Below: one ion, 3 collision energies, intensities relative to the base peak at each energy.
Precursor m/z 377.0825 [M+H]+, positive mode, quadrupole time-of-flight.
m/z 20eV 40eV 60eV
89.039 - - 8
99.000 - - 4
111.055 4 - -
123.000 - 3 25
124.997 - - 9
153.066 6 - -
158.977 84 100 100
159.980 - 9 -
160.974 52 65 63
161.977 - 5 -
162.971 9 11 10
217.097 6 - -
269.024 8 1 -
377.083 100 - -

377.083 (C19H19Cl2N2O2+) is most intense at low collision energy but is overtaken by 158.977 (C7H5Cl2+) at high collision energy.
Formula	C19H18Cl2N2O2
Smiles	O=C(CC1C=CCC1)Nc1ccc(=O)n(Cc2ccc(Cl)c(Cl)c2)c1
Name	2-(cyclopent-2-en-1-yl)-N-{1-[(3,4-dichlorophenyl)methyl]-6-oxo-1,6-dihydropyridin-3-yl}acetamide
